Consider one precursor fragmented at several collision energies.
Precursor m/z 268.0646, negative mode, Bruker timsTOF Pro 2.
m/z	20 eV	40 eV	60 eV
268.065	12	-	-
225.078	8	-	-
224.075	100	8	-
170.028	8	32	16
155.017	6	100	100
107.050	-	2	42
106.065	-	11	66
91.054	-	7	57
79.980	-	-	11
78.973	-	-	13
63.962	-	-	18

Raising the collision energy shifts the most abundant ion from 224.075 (C11H14NO2S-) to 155.017 (C7H7O2S-).
- The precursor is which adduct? [M-H]-
- Identify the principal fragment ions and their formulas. 224.075 C11H14NO2S-, 170.028 C7H8NO2S-, 155.017 C7H7O2S-, 91.054 C7H7-, 79.980 H2NO2S-, 78.973 HNO2S-, 63.962 O2S-
- Molecular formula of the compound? C12H15NO4S
- Can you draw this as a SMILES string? Cc1cccc(S(=O)(=O)N2CCC(C(=O)O)C2)c1
